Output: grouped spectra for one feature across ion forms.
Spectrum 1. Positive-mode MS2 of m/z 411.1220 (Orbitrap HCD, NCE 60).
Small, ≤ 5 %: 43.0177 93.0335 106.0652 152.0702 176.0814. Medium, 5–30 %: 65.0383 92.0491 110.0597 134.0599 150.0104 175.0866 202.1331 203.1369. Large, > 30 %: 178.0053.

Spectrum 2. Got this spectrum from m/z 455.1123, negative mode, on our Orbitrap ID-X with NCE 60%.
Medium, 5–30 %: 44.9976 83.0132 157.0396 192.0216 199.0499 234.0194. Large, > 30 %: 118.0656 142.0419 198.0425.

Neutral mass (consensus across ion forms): 410.1147 from 411.1220 as [M+H]+, 410.1141 from 455.1123 as [M+HCOO]-
Formula: C21H19ClN4O3
Fragments: from the [M+HCOO]- precursor, 192.0216 C10H7ClNO-, 118.0656 C8H8N-
Smiles: CC(=O)Nc1cccc(C(C)=NNC(=O)c2c(-c3ccccc3Cl)noc2C)c1
Name: N-[3-(N-{[3-(2-chlorophenyl)-5-methyl-4-isoxazolyl]carbonyl}ethanehydrazonoyl)phenyl]acetamide
